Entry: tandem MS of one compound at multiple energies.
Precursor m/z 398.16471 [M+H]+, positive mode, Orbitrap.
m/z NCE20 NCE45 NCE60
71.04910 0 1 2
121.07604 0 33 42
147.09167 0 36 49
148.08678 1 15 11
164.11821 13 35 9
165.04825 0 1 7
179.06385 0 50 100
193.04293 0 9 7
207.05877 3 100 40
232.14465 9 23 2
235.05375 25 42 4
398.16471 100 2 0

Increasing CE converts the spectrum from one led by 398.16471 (C20H24N5O2S+) to one led by 179.06385 (C9H11N2S+).
Peak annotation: 235.05375 C11H11N2O2S+; 232.14465 C13H18N3O+; 207.05877 C10H11N2OS+; 179.06385 C9H11N2S+; 164.11821 C9H14N3+; 148.08678 C8H10N3+; 147.09167 C9H11N2+; 121.07604 C7H9N2+. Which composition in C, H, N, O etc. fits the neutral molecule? C20H23N5O2S. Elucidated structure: O=C(CCCN1C(=O)CSc2ncccc21)N1CCN(c2ccccn2)CC1. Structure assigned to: 1-{4-OXO-4-[4-(PYRIDIN-2-YL)PIPERAZIN-1-YL]BUTYL}-1H,2H,3H-PYRIDO[2,3-B][1,4]THIAZIN-2-ONE.
